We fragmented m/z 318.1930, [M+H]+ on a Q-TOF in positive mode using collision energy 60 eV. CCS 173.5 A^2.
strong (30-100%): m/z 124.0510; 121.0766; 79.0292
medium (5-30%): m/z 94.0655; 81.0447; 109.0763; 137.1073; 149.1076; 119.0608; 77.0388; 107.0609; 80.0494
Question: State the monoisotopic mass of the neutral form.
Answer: 317.1852
Question: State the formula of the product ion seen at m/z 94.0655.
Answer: C6H8N+
Question: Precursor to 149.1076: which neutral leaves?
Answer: C7H11N3O2
Question: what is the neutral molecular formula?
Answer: C16H23N5O2
Question: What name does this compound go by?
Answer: 6-ethoxy-N-{[(2R,3S)-2-(1-ethyl-1H-pyrazol-5-yl)oxolan-3-yl]methyl}pyrimidin-4-amine
Question: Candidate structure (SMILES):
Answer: CCOc1cc(NCC2CCOC2c2ccnn2CC)ncn1
